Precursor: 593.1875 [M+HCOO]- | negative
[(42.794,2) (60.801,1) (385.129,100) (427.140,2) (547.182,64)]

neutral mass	548.1894
formula	C27H32O12
precursor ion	C28H33O14-
fragments	547.182 C27H31O12-, 385.129 C21H21O7-
rdbe	12
groups	phenol, alcohol, methoxy, glycoside, benzene ring
smiles	COc1ccc(-c2oc3c(CCC(C)(C)O)c(OC4OC(CO)C(O)C(O)C4O)cc(O)c3c(=O)c2O)cc1
name	Maohuoside A
instrument	Orbitrap ID-X
collision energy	NCE 15
